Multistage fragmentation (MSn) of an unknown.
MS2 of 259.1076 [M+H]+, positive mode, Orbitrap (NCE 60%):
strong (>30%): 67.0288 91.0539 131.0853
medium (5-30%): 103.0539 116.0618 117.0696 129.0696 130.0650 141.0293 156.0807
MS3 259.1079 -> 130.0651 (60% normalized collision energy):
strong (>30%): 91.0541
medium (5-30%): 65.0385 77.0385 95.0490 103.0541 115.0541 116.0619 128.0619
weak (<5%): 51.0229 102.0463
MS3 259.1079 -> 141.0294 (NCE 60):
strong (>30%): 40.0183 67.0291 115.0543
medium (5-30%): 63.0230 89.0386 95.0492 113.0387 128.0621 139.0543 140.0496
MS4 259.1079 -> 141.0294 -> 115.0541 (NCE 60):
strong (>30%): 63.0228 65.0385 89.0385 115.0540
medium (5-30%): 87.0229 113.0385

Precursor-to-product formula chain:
C14H15N2O3+ -(C5H7NO3)-> C9H8N+
C14H15N2O3+ -(C9H10)-> C5H5N2O3+
Q: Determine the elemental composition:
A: C14H14N2O3
Q: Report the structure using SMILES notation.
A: O=C(O)c1coc(N2CCC(c3ccccc3)C2)n1
